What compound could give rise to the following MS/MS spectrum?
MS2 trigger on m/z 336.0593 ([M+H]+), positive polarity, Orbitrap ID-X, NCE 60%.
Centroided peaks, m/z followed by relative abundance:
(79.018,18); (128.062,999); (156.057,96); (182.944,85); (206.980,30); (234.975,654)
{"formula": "C16H18BrNO2", "smiles": "Brc1ccc(-c2ccc(CNCC3CCCO3)o2)cc1", "name": "1-[5-(4-bromophenyl)furan-2-yl]-N-(tetrahydrofuran-2-ylmethyl)methanamine"}
